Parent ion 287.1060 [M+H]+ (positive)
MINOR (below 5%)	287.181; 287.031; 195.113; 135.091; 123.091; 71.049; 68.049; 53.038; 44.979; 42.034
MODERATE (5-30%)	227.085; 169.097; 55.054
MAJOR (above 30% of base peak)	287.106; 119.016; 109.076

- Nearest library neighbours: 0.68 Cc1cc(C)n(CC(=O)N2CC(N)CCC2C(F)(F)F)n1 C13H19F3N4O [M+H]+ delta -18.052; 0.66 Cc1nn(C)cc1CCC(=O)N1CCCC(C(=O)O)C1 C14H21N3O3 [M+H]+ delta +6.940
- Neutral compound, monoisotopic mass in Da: 286.0987
- What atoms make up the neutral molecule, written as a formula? C12H18N2O4S
- Write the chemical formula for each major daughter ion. 227.085 C10H15N2O2S+, 169.097 C8H13N2O2+, 135.091 C8H11N2+, 119.016 C4H7O2S+, 109.076 C6H9N2+, 55.054 C4H7+
- So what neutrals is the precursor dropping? C2H4O2 (acetic acid) to 227.085
- Key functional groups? carboxylic acid, sulfone, pyrazole
- Candidate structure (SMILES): Cc1nn(C2CCS(=O)(=O)C2)c(C)c1CCC(=O)O
- Which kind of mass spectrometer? Orbitrap ID-X, MSn scans merged into one pseudo-MS2
- Which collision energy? stepped or merged NCE 15/20/40/60
